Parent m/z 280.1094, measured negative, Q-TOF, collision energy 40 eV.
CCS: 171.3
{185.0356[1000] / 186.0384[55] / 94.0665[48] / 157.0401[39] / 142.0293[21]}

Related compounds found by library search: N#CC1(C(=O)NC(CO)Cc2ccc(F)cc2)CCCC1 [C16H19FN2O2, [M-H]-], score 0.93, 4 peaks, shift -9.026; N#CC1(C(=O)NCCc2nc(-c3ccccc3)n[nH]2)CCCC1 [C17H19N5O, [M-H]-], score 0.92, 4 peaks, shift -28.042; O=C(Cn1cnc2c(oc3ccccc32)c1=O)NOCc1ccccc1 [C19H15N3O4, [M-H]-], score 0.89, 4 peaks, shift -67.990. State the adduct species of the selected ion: [M-H]-. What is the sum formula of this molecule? C16H15N3O2. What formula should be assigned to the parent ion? C16H14N3O2-. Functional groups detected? amide; nitrile; benzene ring; pyridine. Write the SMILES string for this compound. CC1CC(C#N)(C(=O)Nc2ccc3cc[nH]c(=O)c3c2)C1.
